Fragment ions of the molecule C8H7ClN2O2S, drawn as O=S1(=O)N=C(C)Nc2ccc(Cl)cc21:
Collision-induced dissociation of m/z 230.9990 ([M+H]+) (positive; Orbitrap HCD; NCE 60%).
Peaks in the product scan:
42.034 10 C2H4N+
81.033 11
90.034 45 C6H4N+
91.041 8 C6H5N+
98.999 70
114.010 55
126.010 100 C6H5ClN+
142.005 31
